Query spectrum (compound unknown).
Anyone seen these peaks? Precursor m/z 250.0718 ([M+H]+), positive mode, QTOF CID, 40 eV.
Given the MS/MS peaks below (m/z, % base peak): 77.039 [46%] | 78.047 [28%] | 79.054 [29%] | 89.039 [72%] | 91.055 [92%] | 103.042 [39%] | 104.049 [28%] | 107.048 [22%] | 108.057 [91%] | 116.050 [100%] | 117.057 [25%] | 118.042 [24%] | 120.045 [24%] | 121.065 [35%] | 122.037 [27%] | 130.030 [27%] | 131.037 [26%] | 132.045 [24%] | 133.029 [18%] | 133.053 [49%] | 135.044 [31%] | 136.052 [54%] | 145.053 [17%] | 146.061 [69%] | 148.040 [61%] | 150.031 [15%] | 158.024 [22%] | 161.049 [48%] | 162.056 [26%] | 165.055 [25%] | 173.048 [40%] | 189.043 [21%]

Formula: C12H11NO5
Smiles: COc1ccc(OC)c(-c2cc(C(=O)O)no2)c1
Name: 5-(2,5-dimethoxyphenyl)-1,2-oxazole-3-carboxylic acid
